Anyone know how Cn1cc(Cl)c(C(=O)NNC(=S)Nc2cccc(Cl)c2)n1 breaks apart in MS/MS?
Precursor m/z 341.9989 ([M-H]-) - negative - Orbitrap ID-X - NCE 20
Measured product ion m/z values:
151.006 19
155.012 9
173.023 41
214.979 3
308.010 100
341.998 7
